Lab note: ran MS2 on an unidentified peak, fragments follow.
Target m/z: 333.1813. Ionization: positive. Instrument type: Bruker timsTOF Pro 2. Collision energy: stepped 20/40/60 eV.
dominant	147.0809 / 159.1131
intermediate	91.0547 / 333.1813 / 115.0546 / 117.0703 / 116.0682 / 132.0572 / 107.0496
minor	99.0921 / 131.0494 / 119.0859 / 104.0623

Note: [M+H]+ assumed; M = 333.1813 - 1.0073 = 332.1740 Da.
36 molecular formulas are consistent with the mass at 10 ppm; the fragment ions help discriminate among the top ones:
C11H24N8O2S -0.8 ppm, 94%
C18H24N2O4 +1.3 ppm, 97%
C11H21FN8O3 +5.9 ppm, 94%
C14H20N8O2 +9.3 ppm, 100%
Coverage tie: C18H24N2O4 and C14H20N8O2. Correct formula C18H24N2O4, mass error +1.3 ppm, RDBE 8.
Assigned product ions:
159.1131 C7H15N2O2+, loss of C11H10O2
147.0809 C10H11O+, loss of C8H14N2O3
117.0703 C9H9+, loss of C9H16N2O4
115.0546 C9H7+, loss of C9H18N2O4
91.0547 C7H7+, loss of C11H18N2O4; benzyl/tropylium
Cleaved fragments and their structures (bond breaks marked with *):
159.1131 *N1CCN(C(=O)COC)CC1
147.0809 *C1CCc2ccc(OC)cc21
117.0703 *c1ccc2c(c1)C(*)CC2
115.0546 *c1ccc2c(c1)C(*)CC2
Best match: 2-methoxy-1-[4-(6-methoxy-2,3-dihydro-1H-indene-1-carbonyl)piperazin-1-yl]ethan-1-one (C18H24N2O4), SMILES COCC(=O)N1CCN(C(=O)C2CCc3ccc(OC)cc32)CC1
